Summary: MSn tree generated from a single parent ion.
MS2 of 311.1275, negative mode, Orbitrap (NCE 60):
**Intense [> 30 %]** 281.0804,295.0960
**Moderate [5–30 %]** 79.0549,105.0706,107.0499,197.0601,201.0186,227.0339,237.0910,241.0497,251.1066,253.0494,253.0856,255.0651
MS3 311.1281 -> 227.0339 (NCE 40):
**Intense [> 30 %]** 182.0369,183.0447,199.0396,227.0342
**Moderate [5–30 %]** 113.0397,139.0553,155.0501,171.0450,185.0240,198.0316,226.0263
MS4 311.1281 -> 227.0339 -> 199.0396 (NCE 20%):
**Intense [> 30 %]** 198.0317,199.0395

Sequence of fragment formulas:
C19H19O4- -(C6H12)-> C13H7O4- -(CO)-> C12H7O3-
Ion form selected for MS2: [M-H]-
Which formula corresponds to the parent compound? C19H20O4
Molecule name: nor-Dentatin
Tentative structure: C=CC(C)(C)c1c2c(c(O)c3ccc(=O)oc13)C=CC(C)(C)O2
Natural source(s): Clausena excavata, Citrus trifoliata and 9 more
